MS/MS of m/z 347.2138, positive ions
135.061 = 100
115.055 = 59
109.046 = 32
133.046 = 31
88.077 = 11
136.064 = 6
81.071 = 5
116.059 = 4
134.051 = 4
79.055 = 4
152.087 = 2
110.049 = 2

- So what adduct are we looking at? [M+H]+
- Provide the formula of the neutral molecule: C20H27FN2O2
- Major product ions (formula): 135.061 C9H8F+; 133.046 C9H6F+; 109.046 C7H6F+; 88.077 C4H10NO+; 81.071 C6H9+
- Diagnostic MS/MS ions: 109.046 = fluorobenzyl
- SMILES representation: O=C(NCC1(N2CCOCC2)CCCC1)C1(c2ccc(F)cc2)CC1
- Title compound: 1-(4-fluorophenyl)-N-{[1-(morpholin-4-yl)cyclopentyl]methyl}cyclopropane-1-carboxamide
- Instrument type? Bruker timsTOF Pro 2
- CE: 60 eV
